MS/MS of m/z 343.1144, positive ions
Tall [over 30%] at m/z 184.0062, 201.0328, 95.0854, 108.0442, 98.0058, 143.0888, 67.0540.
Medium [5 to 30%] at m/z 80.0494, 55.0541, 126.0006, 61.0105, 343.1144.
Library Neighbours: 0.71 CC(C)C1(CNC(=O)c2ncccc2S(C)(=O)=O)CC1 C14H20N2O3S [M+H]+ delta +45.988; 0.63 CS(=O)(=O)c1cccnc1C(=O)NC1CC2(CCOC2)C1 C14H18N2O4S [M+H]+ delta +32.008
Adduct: [M+H]+
Formula: C15H22N2O3S2
Smiles: CSCC1CCC(NC(=O)c2ncccc2S(C)(=O)=O)CC1
Instrument: Orbitrap ID-X, MSn scans merged into one pseudo-MS2
Collision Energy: stepped or merged NCE 20/30/40/60
